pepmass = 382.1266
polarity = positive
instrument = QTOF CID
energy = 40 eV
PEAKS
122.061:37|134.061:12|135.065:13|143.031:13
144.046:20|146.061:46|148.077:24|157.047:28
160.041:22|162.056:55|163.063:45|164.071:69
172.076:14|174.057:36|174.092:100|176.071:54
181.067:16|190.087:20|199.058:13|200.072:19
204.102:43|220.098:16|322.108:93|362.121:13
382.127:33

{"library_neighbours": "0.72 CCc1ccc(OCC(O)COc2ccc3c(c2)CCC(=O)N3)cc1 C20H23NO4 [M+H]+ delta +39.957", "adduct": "[M+H]+", "formula": "C19H18F3NO4", "fragments": "322.108 C19H16NO4+, 204.102 C12H14NO2+, 163.063 C9H9NO2+", "smiles": "O=C1CCc2cc(OCC(O)COc3cccc(C(F)(F)F)c3)ccc2N1"}
